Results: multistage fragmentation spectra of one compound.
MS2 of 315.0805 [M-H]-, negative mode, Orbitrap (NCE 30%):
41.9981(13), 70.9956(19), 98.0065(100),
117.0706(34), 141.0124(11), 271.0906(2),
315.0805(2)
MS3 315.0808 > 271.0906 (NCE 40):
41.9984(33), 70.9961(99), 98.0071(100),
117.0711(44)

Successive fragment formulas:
C16H15N2O3S- -(CO2)-> C15H15N2OS-
{"formula": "C16H16N2O3S", "smiles": "s1cnc(C)c1C(=O)N1CC(C(=O)O)C(c2ccccc2)C1"}
